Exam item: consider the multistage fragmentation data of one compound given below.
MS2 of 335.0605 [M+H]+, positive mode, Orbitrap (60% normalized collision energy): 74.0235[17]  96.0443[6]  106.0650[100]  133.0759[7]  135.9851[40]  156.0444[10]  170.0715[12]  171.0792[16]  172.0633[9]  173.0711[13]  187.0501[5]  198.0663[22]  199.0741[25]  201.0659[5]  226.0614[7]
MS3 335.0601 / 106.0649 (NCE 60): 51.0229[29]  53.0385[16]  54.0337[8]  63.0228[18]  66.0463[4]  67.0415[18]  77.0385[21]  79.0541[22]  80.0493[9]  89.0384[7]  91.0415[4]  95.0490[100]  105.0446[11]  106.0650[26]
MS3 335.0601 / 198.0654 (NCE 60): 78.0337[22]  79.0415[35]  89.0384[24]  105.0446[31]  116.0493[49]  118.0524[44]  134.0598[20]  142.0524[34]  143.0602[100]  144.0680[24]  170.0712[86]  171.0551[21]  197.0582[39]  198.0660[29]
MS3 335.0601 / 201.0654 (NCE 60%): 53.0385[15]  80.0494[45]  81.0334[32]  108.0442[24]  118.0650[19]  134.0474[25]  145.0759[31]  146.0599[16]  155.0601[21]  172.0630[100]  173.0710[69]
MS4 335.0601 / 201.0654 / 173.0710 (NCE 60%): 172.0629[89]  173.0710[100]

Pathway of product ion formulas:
C17H11N4O2S+, minus C6H3NOS gives C11H8N3O+
Formula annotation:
C17H10N4O2S
Compound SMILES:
N#Cc1ccsc1C(=O)Nc1ccc2nc(-c3ccco3)[nH]c2c1
